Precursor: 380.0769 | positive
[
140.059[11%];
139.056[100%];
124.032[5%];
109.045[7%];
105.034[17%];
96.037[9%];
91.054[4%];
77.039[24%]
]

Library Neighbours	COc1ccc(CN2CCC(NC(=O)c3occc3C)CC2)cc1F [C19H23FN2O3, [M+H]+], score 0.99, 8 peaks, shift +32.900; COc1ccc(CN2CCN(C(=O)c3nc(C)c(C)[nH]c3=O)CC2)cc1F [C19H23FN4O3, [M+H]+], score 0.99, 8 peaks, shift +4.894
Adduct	[M+H]+
Formula	C18H15F2NO4S
Fragments	139.056 C8H8FO+; 105.034 C7H5O+; 77.039 C6H5+
Diagnostic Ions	109.045 = fluorobenzyl, 91.054 = benzyl/tropylium, 77.039 = phenyl
Smiles	COc1ccc(CS(=O)(=O)Cc2coc(-c3ccc(F)cc3)n2)cc1F
Name	4-{[(3-fluoro-4-methoxyphenyl)methanesulfonyl]methyl}-2-(4-fluorophenyl)-1,3-oxazole
Instrument	Bruker timsTOF Pro 2
Collision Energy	60 eV
Ccs	176.4
